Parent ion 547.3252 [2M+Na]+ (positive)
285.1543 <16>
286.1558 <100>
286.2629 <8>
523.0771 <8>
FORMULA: C15H22N2O2
PRECURSOR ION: C30H44N4NaO4+
RDBE: 6
INSTRUMENT: Bruker timsTOF Pro 2
COLLISION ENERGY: 40 eV
CCS: 229.1
